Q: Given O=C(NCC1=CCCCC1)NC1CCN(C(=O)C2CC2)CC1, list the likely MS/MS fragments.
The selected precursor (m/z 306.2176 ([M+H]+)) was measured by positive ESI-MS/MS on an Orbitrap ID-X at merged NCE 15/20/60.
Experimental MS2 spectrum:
+++ (over 30%) | 69.033 84.080 169.134 195.113
++ (5 to 30%) | 55.054 67.054 95.085 112.112 127.086 152.107 212.139 306.218
